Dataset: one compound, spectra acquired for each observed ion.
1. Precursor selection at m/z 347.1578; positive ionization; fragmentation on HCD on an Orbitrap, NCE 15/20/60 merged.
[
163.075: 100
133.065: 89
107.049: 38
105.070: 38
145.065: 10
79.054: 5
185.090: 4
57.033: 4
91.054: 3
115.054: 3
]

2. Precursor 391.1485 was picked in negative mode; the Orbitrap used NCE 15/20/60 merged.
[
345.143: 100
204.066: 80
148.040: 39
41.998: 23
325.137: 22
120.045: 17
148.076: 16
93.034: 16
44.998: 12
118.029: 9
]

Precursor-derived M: 346.1505 from 347.1578 as [M+H]+; 346.1503 from 391.1485 as [M+HCOO]-.
Molecular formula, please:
C16H21F3N2O3
Assigned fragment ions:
from the [M+H]+ precursor, 163.075 C10H11O2+; 145.065 C10H9O+; 133.065 C9H9O+; 107.049 C7H7O+; 105.070 C8H9+
SMILES:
O1CC(CO)C(NC(=O)NC(C(C)C)C(F)(F)F)c2ccccc21
